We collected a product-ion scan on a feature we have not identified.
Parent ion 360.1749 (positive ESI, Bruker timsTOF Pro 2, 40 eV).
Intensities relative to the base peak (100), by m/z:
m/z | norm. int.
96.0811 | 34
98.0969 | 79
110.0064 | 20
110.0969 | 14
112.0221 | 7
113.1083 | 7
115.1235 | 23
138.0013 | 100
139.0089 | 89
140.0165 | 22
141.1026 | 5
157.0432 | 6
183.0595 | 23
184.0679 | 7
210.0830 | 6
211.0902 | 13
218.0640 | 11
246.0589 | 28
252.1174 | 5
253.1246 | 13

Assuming [M+H]+, subtracting the adduct gives 360.1749 - 1.0073 = 359.1676 Da for the neutral.
Formula: C19H25N3O2S, +2.4 ppm, RDBE 9 (one of 64 candidates at 10 ppm).
Assigned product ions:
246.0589 C13H12NO2S+, loss of C6H14N2
183.0595 C8H11N2OS+, loss of C11H15NO
140.0165 C6H6NOS+, loss of C13H20N2O
139.0089 C6H5NOS+, loss of C13H21N2O
138.0013 C6H4NOS+, loss of C13H22N2O
115.1235 C6H15N2+, loss of C13H11NO2S
110.0064 C5H4NS+, loss of C14H22N2O2
98.0969 C6H12N+, loss of C13H14N2O2S
96.0811 C6H10N+, loss of C13H16N2O2S
Likely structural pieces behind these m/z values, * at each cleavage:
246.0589 *C(=O)Cc1csc(COc2ccc(C)cc2)n1
183.0595 *CCNC(=O)Cc1csc(C*)n1
140.0165 *Cc1nc(CC(*)=O)cs1
139.0089 *Cc1nc(CC(*)=O)cs1
Assigned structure Cc1ccc(OCc2nc(CC(=O)NCCC3CCNC3)cs2)cc1; molecular formula C19H25N3O2S.
